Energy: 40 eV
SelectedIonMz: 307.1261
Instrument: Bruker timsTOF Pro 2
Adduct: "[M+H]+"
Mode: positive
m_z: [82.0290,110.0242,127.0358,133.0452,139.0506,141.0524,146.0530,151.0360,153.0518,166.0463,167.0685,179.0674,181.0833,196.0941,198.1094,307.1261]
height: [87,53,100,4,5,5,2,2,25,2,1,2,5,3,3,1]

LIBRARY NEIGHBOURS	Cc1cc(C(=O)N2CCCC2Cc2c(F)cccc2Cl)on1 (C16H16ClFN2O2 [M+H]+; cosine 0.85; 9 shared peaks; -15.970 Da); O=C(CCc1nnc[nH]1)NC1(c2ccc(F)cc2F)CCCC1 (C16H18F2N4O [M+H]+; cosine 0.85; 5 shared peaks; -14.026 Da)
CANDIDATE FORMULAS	C16H16F2N2O2 (+2.7 ppm), C11H17ClF2N6 (+5.5 ppm), C9H19N6O4P (-5.6 ppm), C9H13F3N8O (+7.8 ppm); 40 CHNOPSFCl formulas within 10 ppm
FORMULA	C16H16F2N2O2
FRAGMENTS	181.0833 C11H11F2+, 153.0518 C9H7F2+, 141.0524 C8H7F2+, 139.0506 C6H7N2O2+, 133.0452 C9H6F+, 127.0358 C7H5F2+, 110.0242 C5H4NO2+, 82.0290 C4H4NO+
RDBE	9
NAME	3-(2,5-difluorophenyl)-1-(3-methyl-1,2-oxazole-5-carbonyl)piperidine
SMILES	Cc1cc(C(=O)N2CCCC(c3cc(F)ccc3F)C2)on1
